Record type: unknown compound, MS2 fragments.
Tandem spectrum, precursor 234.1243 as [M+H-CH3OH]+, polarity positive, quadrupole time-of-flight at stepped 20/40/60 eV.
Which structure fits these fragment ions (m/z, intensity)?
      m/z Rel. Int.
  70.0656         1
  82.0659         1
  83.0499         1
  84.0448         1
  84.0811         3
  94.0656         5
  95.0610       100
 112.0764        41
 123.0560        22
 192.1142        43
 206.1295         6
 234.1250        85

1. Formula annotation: C13H19N3O3
2. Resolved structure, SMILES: COC(C(=O)N1CCC2CC2(O)C1)c1cnn(C)c1
